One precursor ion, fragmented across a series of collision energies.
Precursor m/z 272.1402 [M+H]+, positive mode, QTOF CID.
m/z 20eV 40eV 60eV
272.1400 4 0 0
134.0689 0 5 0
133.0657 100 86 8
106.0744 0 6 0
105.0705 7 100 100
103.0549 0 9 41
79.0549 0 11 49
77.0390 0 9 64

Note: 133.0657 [C9H9O+] is the top peak at low CE, replaced by 105.0705 [C8H9+] once the energy is high.
{"fragments": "133.0657 C9H9O+; 105.0705 C8H9+; 103.0549 C8H7+; 77.0390 C6H5+", "formula": "C15H17N3O2", "smiles": "Cc1cc(=O)[nH]c(CNC(=O)c2c(C)cccc2C)n1"}
